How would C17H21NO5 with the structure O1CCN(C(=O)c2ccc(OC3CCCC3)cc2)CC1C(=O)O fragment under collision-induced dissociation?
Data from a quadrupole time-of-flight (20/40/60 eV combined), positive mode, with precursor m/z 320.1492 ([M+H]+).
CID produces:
strong (>30%): 121.029 189.092
medium (5-30%): 93.034 320.150
weak (<5%): 65.039 274.145
Ion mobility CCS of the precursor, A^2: 180.2
